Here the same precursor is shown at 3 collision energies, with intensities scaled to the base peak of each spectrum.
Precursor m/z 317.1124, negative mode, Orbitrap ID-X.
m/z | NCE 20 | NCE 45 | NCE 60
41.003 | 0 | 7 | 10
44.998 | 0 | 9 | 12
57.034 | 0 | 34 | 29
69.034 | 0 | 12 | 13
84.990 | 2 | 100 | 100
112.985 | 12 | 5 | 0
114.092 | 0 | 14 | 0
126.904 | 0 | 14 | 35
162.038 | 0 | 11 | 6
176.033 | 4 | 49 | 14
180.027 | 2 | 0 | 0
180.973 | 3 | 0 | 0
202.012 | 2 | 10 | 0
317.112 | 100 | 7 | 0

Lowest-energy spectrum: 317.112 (C14H16F3N2O3-) on top. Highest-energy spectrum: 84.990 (CF3O-) on top.
Adduct: [M-H]-
Formula: C14H17F3N2O3
Smiles: c1cc(NC(=O)N2CCC(C)(O)CC2)ccc1OC(F)(F)F
